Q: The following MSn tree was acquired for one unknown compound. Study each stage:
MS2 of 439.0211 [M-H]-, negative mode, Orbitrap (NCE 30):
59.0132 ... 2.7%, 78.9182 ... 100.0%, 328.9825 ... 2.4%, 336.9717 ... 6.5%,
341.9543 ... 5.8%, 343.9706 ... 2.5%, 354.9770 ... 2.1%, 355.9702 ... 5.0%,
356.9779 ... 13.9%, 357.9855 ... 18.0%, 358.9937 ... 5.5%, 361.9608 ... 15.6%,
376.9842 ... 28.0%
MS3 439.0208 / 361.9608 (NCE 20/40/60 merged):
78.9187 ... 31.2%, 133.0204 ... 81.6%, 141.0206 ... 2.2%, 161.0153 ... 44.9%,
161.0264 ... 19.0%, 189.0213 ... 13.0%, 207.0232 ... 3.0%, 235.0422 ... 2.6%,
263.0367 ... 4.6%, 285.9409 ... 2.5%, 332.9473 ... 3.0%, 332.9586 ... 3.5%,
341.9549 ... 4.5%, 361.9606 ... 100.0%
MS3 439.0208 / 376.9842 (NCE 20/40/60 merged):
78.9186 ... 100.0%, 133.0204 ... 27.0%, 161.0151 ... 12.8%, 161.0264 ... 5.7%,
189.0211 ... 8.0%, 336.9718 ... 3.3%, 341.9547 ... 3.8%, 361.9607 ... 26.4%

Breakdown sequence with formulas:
C17H14BrF2N4O3-, minus C2H6O2 gives C15H8BrF2N4O-
formula	C17H15BrF2N4O3
name	Binimetinib
smiles	Cn1cnc2c(F)c(Nc3ccc(Br)cc3F)c(C(=O)NOCCO)cc21
